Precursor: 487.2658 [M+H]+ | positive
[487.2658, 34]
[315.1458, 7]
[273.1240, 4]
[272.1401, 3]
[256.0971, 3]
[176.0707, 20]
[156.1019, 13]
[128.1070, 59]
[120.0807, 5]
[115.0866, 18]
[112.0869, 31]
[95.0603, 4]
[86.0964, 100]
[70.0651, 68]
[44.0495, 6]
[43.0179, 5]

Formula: C24H34N6O5
Groups: amide; guanidine; benzene ring
Smiles: CC(=O)NC(CC(C)C)C(=O)NC(CCCN=C(N)N)C(=O)Nc1ccc2c(C)cc(=O)oc2c1
Name: Ac-Leu-Arg-AMC
Instrument: Orbitrap ID-X, MSn scans merged into one pseudo-MS2
Collision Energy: stepped or merged NCE 20/40/45/60
